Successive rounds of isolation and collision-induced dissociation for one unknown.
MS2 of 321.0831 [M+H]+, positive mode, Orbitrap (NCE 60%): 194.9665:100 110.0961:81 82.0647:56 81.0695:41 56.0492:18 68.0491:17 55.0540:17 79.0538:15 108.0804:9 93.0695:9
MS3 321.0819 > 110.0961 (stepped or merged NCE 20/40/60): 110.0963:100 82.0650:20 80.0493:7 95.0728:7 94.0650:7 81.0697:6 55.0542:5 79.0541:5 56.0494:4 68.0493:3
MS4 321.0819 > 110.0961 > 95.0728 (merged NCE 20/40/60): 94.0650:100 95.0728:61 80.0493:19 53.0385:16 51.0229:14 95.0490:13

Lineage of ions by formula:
C16H18ClN2OS+ -(C9H6ClNOS)-> C7H12N+ -(CH3)-> C6H9N+
Formula: C16H17ClN2OS
Name: Encenicline
Smiles: O=C(NC1CN2CCC1CC2)c1cc2cccc(Cl)c2s1
